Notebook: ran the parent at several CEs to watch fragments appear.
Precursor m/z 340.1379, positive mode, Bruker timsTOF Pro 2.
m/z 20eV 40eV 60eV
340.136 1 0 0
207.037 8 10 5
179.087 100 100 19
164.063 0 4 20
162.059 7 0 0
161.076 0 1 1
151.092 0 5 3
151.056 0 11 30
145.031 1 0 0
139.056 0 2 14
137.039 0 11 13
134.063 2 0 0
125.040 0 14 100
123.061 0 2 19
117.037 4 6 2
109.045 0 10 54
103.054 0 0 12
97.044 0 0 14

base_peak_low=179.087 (C11H12FO+); base_peak_high=125.040 (C7H6FO+)
{"adduct": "[M+H]+", "formula": "C17H22FNO3S", "smiles": "CC1(C)CC(NC(=O)C2(O)CCSCC2)c2ccc(F)cc2O1"}
